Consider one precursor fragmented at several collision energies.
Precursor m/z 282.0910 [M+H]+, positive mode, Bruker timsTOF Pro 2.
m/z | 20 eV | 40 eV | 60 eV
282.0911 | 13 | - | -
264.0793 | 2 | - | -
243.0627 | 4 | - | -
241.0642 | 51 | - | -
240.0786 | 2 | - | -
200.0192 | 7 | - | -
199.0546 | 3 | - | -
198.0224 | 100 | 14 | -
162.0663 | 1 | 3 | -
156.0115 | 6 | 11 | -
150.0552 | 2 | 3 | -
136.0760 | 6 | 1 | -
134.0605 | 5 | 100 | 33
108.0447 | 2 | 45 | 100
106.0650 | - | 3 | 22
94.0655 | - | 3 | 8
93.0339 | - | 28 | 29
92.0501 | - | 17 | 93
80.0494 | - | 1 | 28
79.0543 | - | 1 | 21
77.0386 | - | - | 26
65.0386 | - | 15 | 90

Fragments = 241.0642 C10H13N2O3S+, 198.0224 C8H8NO3S+, 156.0115 C6H6NO2S+, 134.0605 C8H8NO+, 106.0650 C7H8N+, 92.0501 C6H6N+, 79.0543 C6H7+, 77.0386 C6H5+
Formula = C12H15N3O3S
Smiles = CC(=O)Nc1ccc(S(=O)(=O)NC(C)CC#N)cc1
